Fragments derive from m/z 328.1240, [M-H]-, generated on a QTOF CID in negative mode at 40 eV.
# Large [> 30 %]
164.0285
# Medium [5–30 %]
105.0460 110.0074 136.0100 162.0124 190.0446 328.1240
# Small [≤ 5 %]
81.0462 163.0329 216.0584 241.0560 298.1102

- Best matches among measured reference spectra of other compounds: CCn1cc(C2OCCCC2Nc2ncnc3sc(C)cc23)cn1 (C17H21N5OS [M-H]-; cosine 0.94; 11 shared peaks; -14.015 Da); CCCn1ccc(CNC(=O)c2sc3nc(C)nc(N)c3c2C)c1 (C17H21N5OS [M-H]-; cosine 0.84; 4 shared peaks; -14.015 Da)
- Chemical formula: C16H19N5OS
- What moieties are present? thiophene; pyrazole; pyrimidine
- Enter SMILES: Cc1cc2c(NC3CCCOC3c3cnn(C)c3)ncnc2s1
